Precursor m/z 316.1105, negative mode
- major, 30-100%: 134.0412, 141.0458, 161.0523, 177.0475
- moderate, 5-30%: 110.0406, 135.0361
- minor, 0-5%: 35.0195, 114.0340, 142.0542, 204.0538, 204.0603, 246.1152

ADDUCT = [M-H]-
FORMULA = C16H16FN3O3
GROUPS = carboxylic acid; amide; benzene ring; pyrazole; aryl fluoride
SMILES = O=C(O)CC(NC(=O)c1cnn(-c2ccccc2F)c1)C1CC1
NAME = 3-cyclopropyl-3-{[1-(2-fluorophenyl)-1H-pyrazol-4-yl]formamido}propanoic acid
INSTRUMENT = Bruker timsTOF Pro 2
COLLISION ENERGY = 40 eV
CCS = 184.7
